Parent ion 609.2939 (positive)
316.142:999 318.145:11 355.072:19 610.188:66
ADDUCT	[2M+Na]+
FORMULA	C18H19N3O
INSTRUMENT	Bruker timsTOF Pro 2
COLLISION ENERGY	20 eV
CCS	228.8
